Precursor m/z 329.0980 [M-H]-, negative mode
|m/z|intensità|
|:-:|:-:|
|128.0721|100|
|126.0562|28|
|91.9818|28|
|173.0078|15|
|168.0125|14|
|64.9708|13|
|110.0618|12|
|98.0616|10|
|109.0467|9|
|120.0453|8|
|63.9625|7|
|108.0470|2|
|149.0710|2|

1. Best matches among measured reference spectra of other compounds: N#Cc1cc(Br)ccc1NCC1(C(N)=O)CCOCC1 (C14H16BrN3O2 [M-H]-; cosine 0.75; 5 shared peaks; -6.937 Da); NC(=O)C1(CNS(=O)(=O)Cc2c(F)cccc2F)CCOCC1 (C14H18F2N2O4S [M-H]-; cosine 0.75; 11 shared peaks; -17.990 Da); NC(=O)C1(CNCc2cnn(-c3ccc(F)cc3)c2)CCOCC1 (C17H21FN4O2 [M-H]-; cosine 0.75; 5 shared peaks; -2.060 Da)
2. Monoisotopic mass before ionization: 330.1050
3. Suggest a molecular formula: C14H19FN2O4S
4. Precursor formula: C14H18FN2O4S-
5. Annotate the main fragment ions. 173.0078 C7H6FO2S-; 168.0125 C7H6NO2S-; 128.0721 C6H10NO2-; 126.0562 C6H8NO2-; 109.0467 C7H6F-; 98.0616 C5H8NO-; 91.9818 CH2NO2S-; 64.9708 HO2S-
6. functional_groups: amide; sulfonamide; benzene ring; aryl fluoride
7. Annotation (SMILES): NC(=O)C1(CNS(=O)(=O)Cc2ccccc2F)CCOCC1
8. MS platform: Bruker timsTOF Pro 2
9. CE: 40 eV
10. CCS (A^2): 172.2
